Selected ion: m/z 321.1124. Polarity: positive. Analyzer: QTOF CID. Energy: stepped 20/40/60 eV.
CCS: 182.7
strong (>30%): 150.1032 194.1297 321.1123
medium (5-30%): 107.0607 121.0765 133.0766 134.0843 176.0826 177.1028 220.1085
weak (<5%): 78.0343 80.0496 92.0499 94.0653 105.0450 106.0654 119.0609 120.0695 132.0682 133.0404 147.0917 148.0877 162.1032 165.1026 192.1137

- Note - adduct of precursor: [M+H]+
- Composition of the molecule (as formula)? C15H17ClN4O2
- MS2 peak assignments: 194.1297 C10H16N3O+, 150.1032 C8H12N3+, 134.0843 C8H10N2+
- In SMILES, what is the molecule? C(NC(=O)c1cc(Cl)c[nH]1)c1ccc(N2CCOCC2)nc1
